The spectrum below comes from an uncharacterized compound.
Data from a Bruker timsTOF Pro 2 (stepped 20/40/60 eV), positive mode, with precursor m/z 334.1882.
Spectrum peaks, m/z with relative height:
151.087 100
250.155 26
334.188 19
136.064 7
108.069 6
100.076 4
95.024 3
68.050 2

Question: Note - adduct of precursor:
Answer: [M+H]+
Question: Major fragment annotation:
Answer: 250.155 C13H20N3O2+, 151.087 C8H11N2O+, 108.069 C6H8N2+
Question: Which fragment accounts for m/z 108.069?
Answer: C6H8N2+
Question: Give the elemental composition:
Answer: C16H23N5O3
Question: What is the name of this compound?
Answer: 5-[(2R,4R)-1-(3-tert-butyl-1H-pyrazole-5-carbonyl)-4-methoxypyrrolidin-2-yl]-3-methyl-1,2,4-oxadiazole
Question: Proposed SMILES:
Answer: COC1CC(c2nc(C)no2)N(C(=O)c2cc(C(C)(C)C)n[nH]2)C1
